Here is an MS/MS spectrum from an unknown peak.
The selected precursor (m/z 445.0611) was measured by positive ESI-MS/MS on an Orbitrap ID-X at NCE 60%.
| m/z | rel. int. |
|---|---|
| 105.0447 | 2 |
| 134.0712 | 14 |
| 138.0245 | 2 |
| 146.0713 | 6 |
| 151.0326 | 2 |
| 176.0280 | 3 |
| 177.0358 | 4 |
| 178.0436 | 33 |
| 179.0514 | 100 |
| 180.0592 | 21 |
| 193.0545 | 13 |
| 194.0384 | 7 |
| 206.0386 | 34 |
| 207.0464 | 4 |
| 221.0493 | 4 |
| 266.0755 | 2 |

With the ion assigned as [M+H]+, the free molecule has mass 445.0611 - 1.0073 = 444.0538.
Accurate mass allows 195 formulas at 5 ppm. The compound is C17H15F3N4O3S2 (+0.1 ppm, 11 rings plus double bonds).
Identify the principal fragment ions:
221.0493 C9H9N4OS+, loss of C8H7F3O2S
206.0386 C9H8N3OS+, loss of C8H8F3NO2S
194.0384 C8H8N3OS+, loss of C9H8F3NO2S
180.0592 C8H10N3S+, loss of C9H6F3NO3S
For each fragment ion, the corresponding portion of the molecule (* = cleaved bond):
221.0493 *NC(=O)c1sc2nnc(C)c(C)c2c1N
206.0386 *C(=O)c1sc2nnc(C)c(C)c2c1N
180.0592 *c1sc2nnc(C)c(C)c2c1N
Identified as c1(C)nnc2sc(C(=O)NCc3ccc(S(=O)(=O)C(F)(F)F)cc3)c(N)c2c1C (molecular formula C17H15F3N4O3S2).
